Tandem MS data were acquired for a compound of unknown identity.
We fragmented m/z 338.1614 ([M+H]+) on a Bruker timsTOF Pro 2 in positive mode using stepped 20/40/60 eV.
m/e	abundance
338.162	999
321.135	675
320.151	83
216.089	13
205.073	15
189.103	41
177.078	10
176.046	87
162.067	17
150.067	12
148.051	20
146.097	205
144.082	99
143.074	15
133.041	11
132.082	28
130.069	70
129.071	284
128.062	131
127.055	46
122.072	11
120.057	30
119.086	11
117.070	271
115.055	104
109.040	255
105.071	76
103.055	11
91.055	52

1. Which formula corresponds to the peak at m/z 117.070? C9H9+
2. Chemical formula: C18H19N5O2
3. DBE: 12
4. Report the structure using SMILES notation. Cn1ccc(-c2cc(C(=O)NCC3Cc4ccccc4CN3)no2)n1
